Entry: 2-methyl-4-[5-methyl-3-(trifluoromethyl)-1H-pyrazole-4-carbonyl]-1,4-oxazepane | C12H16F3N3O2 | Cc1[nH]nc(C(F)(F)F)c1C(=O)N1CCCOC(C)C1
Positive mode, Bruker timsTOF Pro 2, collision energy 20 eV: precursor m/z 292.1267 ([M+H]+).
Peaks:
**strong, over 30%** 177.0277 292.1276 116.1077
**medium, 5 to 30%** 272.1221
**weak, up to 5%** 274.1175 98.0971
